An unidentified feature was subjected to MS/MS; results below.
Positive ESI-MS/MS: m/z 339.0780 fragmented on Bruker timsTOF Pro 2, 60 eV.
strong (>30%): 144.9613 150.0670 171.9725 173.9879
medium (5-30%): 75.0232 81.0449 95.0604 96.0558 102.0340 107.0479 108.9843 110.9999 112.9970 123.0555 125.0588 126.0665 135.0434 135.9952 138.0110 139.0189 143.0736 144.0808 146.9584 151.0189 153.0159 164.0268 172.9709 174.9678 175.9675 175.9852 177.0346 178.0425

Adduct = [M+H]+
Formula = C15H16Cl2N4O
Smiles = Cn1ccnc(NC2CCN(c3ccc(Cl)cc3Cl)C2)c1=O
